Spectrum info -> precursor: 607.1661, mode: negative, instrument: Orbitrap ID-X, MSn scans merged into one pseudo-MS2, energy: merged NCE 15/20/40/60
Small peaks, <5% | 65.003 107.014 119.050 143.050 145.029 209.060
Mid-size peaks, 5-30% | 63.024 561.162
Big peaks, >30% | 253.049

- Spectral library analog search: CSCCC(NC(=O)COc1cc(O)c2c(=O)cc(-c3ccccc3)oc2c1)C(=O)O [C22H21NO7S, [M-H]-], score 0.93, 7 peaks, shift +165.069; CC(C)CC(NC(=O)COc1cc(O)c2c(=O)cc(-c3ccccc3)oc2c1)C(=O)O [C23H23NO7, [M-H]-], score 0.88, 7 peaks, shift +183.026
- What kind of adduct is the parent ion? [M+HCOO]-
- Based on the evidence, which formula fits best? C27H30O13
- Fragment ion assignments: 561.162 C27H29O13-; 253.049 C15H9O4-; 209.060 C14H9O2-; 65.003 C4HO-; 63.024 C5H3-
- Predicted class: Phenylpropanoids and polyketides > Flavonoids > Flavonoid glycosides
- Annotated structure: CC1OC(OC2C(Oc3cc(O)c4c(=O)cc(-c5ccccc5)oc4c3)OC(CO)C(O)C2O)C(O)C(O)C1O
